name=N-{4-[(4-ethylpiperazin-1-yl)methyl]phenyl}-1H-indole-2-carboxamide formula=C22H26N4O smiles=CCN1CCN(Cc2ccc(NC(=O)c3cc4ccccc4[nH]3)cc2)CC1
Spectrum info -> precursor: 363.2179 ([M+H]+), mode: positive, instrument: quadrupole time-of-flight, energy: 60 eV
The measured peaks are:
strong (>30%): 106.065
medium (5-30%): 89.038 116.050 144.045
weak (<5%): 77.039 79.054 115.123
Ion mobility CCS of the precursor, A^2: 204.9
